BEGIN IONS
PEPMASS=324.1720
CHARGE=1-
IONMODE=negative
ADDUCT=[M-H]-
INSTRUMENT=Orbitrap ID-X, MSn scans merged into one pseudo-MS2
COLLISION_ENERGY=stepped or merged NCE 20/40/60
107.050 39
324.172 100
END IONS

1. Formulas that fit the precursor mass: C11H25ClFN7O (-0.1 ppm), C10H25FN7O2P (+0.4 ppm), C19H23N3O2 (+0.8 ppm), C13H29Cl2N5 (-2.2 ppm); 15 CHNOPSFCl formulas within 5 ppm
2. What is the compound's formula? C19H23N3O2
3. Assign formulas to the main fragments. 107.050 C7H7O-
4. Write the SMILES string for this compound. Cc1ccc(O)cc1C(=O)N1CCCC2c3ncn(C)c3CCC21
